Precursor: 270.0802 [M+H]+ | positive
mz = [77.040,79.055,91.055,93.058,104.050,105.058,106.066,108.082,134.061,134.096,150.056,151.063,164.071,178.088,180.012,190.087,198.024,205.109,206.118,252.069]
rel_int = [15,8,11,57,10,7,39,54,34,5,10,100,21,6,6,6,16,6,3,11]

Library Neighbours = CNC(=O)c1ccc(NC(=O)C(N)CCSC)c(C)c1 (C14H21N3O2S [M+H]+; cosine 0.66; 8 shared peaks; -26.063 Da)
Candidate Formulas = C12H15NO4S (+2.8 ppm), C10H17F2NOS2 (+3.6 ppm), C8H15NO9 (-6.5 ppm), C9H13F2NO6 (+6.8 ppm), C13H16FNS2 (+7.8 ppm); 22 CHNOPSFCl formulas within 10 ppm
Formula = C12H15NO4S
Groups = carboxylic acid, aniline nitrogen, sulfonamide, benzene ring
Smiles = C=CCCS(=O)(=O)Nc1cc(C)cc(C(=O)O)c1
Instrument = Bruker timsTOF Pro 2
Collision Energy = 20/40/60 eV combined
Ccs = 158.1
